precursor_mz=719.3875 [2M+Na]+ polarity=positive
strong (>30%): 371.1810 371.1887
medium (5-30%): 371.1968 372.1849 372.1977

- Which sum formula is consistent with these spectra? C18H28N4OS
- MS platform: Bruker timsTOF Pro 2
- Energy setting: 60 eV
- CCS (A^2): 268.4
